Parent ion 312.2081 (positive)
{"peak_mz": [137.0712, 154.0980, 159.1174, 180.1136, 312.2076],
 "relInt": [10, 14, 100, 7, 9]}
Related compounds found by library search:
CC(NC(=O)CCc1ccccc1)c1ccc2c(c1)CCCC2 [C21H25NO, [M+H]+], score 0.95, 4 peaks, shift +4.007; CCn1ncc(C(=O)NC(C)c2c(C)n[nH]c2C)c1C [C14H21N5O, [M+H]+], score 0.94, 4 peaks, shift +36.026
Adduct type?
[M+H]+
Neutral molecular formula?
C19H25N3O
Total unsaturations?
9
Please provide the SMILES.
CC(NC(=O)N1CCC(C#N)CC1)c1ccc2c(c1)CCCC2
Title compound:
4-cyano-N-[1-(5,6,7,8-tetrahydronaphthalen-2-yl)ethyl]piperidine-1-carboxamide
Instrument:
Bruker timsTOF Pro 2
Collision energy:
20 eV
Collision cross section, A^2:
184.1
